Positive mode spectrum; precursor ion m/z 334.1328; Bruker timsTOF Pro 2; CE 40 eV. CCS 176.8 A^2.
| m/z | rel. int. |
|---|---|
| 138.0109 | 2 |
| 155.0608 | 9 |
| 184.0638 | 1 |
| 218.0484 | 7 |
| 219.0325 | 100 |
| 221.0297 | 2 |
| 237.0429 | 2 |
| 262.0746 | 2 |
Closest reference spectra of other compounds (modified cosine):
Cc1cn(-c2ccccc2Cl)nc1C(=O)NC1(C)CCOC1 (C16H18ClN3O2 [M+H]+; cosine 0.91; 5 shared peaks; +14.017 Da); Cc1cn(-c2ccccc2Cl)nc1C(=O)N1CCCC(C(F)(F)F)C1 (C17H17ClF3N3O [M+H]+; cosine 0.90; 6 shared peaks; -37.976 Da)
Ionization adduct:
[M+H]+
Formulas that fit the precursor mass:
C15H16F5N3 (-2.7 ppm), C17H20ClN3O2 (+3.4 ppm), C10H23NO11 (-4.8 ppm); 55 CHNOPSFCl formulas within 10 ppm
Molecular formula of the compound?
C17H20ClN3O2
Please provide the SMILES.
Cc1cn(-c2ccccc2Cl)nc1C(=O)N1CCOCCC1C
Proposed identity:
4-[1-(2-chlorophenyl)-4-methyl-1H-pyrazole-3-carbonyl]-5-methyl-1,4-oxazepane
